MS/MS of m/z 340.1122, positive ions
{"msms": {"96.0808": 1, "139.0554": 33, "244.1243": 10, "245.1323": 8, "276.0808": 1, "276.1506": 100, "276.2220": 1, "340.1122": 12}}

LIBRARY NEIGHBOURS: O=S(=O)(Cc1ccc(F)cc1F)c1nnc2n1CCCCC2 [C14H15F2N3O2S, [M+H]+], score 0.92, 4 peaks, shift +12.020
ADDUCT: [M+H]+
FORMULA: C15H18FN3O3S
SMILES: COc1ccc(CS(=O)(=O)c2nnc3n2CCCCC3)cc1F
INSTRUMENT: Orbitrap ID-X
COLLISION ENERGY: NCE 15%
